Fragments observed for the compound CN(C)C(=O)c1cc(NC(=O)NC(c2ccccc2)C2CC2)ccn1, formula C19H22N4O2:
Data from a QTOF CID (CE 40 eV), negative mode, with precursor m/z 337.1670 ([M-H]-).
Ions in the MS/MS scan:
92.0383 <5> 93.0465 <8> 149.0602 <21> 164.0831 <100>
